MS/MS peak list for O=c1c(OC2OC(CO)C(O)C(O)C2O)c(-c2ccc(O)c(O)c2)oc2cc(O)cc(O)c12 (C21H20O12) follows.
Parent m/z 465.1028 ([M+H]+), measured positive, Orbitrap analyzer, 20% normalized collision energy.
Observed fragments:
mass = [61.0281, 85.0280, 91.0385, 97.0278, 127.0384, 145.0493, 303.0502]
I = [6, 10, 8, 4, 2, 3, 100]
